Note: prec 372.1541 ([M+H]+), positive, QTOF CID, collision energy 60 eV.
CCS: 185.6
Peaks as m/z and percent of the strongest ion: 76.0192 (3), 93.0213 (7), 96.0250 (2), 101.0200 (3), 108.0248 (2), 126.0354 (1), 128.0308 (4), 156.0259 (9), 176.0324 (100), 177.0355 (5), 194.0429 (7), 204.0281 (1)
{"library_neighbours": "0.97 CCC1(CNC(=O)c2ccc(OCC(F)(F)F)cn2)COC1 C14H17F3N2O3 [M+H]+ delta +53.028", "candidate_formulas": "C17H20F3N3O3 (+3.1 ppm), C15H17F4N7 (-3.6 ppm), C15H31ClNO3PS (+4.7 ppm), C9H19F6N7O2 (-9.7 ppm); 80 CHNOPSFCl formulas within 10 ppm", "formula": "C17H20F3N3O3", "fragments": "176.0324 C7H5F3NO+; 156.0259 C7H4F2NO+; 128.0308 C6H4F2N+; 93.0213 C5H3NO+", "smiles": "O=C(NC1CC1)C1CCCN(C(=O)c2ccc(OCC(F)(F)F)cn2)C1", "name": "N-cyclopropyl-1-[5-(2,2,2-trifluoroethoxy)pyridine-2-carbonyl]piperidine-3-carboxamide"}
